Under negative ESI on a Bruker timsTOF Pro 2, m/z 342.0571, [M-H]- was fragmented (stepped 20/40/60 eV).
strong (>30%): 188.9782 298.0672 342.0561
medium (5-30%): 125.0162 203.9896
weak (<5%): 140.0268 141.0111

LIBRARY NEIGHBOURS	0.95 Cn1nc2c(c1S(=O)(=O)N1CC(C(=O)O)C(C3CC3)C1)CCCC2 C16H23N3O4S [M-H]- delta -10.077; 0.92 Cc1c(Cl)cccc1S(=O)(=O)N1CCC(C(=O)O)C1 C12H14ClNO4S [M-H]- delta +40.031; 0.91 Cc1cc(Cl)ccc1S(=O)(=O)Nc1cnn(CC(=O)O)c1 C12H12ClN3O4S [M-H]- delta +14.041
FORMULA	C15H18ClNO4S
NEUTRAL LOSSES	CO2 (carbon dioxide) to 298.0672
SMILES	Cc1cc(S(=O)(=O)N2CC(C(=O)O)C(C3CC3)C2)ccc1Cl
